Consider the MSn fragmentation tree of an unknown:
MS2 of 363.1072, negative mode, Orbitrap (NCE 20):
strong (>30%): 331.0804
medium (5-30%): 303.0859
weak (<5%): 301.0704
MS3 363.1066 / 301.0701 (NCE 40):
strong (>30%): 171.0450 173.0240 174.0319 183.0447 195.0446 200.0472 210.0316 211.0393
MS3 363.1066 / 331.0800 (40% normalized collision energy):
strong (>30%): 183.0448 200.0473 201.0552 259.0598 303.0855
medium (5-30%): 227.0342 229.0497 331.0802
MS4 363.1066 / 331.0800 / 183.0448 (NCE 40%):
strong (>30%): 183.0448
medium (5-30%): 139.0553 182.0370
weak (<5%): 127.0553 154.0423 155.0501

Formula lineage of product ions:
C18H19O8-, minus C2H6O2 gives C16H13O6-
C18H19O8-, minus CH4O gives C17H15O7-, minus C5H8O5 gives C12H7O2-
Precursor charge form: [M-H]-. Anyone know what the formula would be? C18H20O8. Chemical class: Benzenoids > Indanes > Indanones. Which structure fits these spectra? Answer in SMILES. COC(=O)CC1CC2(C(=O)c3c(O)cccc3C2(O)C(=O)OC)C(C)O1.
